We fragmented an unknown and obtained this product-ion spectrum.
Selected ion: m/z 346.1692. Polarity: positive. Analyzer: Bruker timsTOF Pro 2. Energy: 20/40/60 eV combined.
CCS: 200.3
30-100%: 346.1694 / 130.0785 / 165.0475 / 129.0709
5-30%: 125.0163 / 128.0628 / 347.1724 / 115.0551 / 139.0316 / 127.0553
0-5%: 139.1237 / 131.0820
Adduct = [M+H]+
Neutral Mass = 345.1608
Precursor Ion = C19H25ClN3O+
Diagnostic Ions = 125.0163 = chlorobenzyl
Formula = C19H24ClN3O
Smiles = N#CC1CCC(CNC(=O)NC2CC(c3ccc(Cl)cc3)C2)CC1
